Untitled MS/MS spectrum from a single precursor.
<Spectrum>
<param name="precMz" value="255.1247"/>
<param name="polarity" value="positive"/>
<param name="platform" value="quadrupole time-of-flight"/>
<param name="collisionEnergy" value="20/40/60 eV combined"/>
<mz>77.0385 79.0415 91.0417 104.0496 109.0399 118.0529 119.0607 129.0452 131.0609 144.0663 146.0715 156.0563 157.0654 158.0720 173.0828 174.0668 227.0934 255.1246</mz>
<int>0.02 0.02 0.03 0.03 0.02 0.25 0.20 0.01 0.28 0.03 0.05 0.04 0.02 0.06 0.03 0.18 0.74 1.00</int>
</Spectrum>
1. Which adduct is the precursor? [M+H]+
2. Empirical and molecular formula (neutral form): C14H14N4O
3. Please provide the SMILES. n1oc(C2CCC2)nc1Cn1cnc2ccccc21
